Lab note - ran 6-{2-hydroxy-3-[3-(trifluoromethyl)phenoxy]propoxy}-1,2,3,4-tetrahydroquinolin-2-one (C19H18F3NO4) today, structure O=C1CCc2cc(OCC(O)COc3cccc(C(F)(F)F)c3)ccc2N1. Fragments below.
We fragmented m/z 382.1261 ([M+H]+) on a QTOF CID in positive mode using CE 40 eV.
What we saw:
174.092 100
322.108 93 C19H16NO4+
164.071 69
162.056 55
176.071 54
146.061 46
163.063 45 C9H9NO2+
204.102 43 C12H14NO2+
Ion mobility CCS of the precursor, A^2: 181.8
